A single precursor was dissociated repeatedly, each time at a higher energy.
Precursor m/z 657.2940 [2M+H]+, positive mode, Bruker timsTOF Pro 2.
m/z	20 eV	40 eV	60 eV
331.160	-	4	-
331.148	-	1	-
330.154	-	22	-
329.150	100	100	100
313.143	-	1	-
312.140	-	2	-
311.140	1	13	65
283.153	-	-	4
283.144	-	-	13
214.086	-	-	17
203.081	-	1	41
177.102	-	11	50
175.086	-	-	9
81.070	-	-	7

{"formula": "C18H20N2O4", "smiles": "CC(C)c1nc2cc(NC(=O)C3CC=CCC3C(=O)O)ccc2o1"}
